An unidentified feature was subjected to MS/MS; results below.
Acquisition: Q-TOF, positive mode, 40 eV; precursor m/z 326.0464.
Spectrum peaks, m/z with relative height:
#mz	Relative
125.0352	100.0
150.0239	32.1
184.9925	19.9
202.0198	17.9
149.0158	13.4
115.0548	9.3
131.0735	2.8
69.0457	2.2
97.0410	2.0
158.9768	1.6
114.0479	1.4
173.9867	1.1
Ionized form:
[M+H]+
Formula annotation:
C14H13Cl2N3O2
What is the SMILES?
Cc1[nH]c(=O)[nH]c1C(=O)NC1(c2c(Cl)cccc2Cl)CC1
